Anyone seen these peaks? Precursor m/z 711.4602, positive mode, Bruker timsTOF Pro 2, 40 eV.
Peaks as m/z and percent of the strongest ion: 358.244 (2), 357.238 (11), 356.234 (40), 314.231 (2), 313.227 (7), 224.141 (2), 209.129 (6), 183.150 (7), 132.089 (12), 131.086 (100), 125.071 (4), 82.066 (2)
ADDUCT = [2M+H]+
FORMULA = C21H29N3O2
FRAGMENTS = 356.234 C21H30N3O2+, 313.227 C20H29N2O+, 209.129 C11H17N2O2+, 183.150 C10H19N2O+, 131.086 C10H11+, 125.071 C6H9N2O+
SMILES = O=C(NCc1ccc(C2CC2)cc1)N1CCC(N2CCCCC2=O)CC1
